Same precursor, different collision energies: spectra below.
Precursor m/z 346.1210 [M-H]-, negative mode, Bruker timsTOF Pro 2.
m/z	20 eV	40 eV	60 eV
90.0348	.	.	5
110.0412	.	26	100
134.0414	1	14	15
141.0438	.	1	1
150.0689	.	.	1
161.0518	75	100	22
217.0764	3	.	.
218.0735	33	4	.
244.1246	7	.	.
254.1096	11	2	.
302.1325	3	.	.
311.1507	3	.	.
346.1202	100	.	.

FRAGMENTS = 254.1096 C15H13FN3-; 218.0735 C11H9FN3O-; 161.0518 C9H6FN2-
FORMULA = C17H18FN3O4
SMILES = C1CC(N(CC(=O)O)C(=O)c2ccn(-c3ccc(F)cc3)n2)CCO1
